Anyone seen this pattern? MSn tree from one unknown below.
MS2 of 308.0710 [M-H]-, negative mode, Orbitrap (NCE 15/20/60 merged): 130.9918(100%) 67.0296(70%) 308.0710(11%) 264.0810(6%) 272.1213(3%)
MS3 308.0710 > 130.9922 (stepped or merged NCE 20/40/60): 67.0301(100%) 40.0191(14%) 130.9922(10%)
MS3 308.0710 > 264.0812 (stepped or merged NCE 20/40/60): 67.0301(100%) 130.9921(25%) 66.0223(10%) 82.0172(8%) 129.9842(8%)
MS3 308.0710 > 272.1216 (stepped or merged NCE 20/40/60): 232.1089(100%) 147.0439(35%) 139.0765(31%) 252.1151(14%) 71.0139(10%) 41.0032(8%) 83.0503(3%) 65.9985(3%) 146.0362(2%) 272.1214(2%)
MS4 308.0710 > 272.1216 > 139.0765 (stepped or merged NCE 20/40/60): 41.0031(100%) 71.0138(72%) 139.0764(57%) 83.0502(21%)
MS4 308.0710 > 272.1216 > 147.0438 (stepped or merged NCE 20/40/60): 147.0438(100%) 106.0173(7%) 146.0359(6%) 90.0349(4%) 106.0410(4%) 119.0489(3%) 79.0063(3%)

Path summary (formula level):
C13H14N3O4S- -(C10H11NO2)-> C3H3N2O2S-
C13H14N3O4S- -(CO2)-> C12H14N3O2S-
Formula: C13H15N3O4S
Smiles: CC(C)(C(=O)O)c1ccc(NS(=O)(=O)c2cnc[nH]2)cc1
